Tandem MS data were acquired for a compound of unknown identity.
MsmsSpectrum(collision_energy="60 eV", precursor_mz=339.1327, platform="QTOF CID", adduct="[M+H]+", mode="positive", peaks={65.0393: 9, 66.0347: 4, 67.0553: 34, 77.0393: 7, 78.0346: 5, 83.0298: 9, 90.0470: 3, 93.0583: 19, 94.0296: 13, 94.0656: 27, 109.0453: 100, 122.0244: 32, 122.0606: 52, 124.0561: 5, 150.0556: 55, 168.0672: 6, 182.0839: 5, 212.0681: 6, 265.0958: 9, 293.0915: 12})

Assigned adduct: [M+H]+. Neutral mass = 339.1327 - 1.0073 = 338.1254 Da.
Against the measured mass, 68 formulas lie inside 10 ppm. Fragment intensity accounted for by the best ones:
C14H18F4N2O3 +0.2 ppm, 96%
C12H15FN8O3 +0.9 ppm, 96%
C9H16F2N8O4 -2.5 ppm, 98%
C17H17F3N2O2 +3.6 ppm, 100%
C10H20FN6O4P -4.0 ppm, 98%
Preferred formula C17H17F3N2O2 -- +3.6 ppm, RDBE 9, strongest fragment support.
Main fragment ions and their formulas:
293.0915 C15H12F3N2O+, loss of C2H6O
265.0958 C14H12F3N2+, loss of C3H6O2
150.0556 C8H8NO2+, loss of C9H10F3N
122.0244 C6H4NO2+, loss of C11H14F3N
94.0656 C6H8N+, loss of C11H10F3NO2
Bond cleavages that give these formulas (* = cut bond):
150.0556 *C(=O)c1coc(C2CCC2)n1
94.0656 *Nc1ccc(*)cc1
Record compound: 2-cyclobutyl-N-[4-(3,3,3-trifluoropropyl)phenyl]-1,3-oxazole-4-carboxamide [C17H17F3N2O2] O=C(Nc1ccc(CCC(F)(F)F)cc1)c1coc(C2CCC2)n1
